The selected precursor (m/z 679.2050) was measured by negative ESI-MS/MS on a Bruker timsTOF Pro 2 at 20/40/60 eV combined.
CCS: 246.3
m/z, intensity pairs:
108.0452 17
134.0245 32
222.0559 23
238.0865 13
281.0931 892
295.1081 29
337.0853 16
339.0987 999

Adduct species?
[2M-H]-
Formula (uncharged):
C18H16N2O5
Any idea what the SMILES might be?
O=C(O)COc1cccc(NC(=O)CN2Cc3ccccc3C2=O)c1
